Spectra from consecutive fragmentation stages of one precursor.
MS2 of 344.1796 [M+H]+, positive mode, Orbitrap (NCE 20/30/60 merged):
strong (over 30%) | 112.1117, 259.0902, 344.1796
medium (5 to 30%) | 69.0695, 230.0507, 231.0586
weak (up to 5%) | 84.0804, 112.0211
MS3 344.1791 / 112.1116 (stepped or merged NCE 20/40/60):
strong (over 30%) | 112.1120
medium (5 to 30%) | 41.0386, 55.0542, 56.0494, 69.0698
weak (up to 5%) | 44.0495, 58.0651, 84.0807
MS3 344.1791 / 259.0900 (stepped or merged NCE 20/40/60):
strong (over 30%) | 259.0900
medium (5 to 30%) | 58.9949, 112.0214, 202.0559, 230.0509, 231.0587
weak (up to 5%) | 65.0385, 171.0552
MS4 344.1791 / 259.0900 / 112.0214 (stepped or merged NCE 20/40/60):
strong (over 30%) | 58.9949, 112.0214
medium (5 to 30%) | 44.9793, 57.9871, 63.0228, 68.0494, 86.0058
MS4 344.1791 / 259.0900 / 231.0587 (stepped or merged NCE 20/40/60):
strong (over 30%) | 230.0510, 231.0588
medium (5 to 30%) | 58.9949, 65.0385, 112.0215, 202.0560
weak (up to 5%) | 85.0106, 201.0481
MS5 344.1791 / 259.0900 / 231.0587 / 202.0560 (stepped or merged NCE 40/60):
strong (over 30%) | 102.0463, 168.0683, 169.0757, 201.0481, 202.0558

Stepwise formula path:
C19H26N3OS+, minus C12H12N2OS gives C7H14N+
C19H26N3OS+, minus C5H11N gives C14H15N2OS+, minus C2H4 gives C12H11N2OS+, minus CHO gives C11H10N2S+
Elemental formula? C19H25N3OS
Please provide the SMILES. CCOc1ccc(-c2ccc(SCCN3CCCCC3)nn2)cc1
